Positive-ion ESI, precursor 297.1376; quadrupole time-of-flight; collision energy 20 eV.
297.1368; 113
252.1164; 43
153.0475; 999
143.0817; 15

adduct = [M+H]+
formula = C15H21ClN2O2
precursor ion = C15H22ClN2O2+
fragments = 252.1164 C14H19ClNO+, 153.0475 C9H10Cl+
smiles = COC1CC(C(N)=O)N(Cc2c(C)cc(Cl)cc2C)C1
